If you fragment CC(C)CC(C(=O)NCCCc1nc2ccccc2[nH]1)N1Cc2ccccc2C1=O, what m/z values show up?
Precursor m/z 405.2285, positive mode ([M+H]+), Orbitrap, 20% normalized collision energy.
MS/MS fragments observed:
{"mz": [405.2286, 202.1222, 230.1170, 387.2178], "rel": [100, 31, 10, 5]}
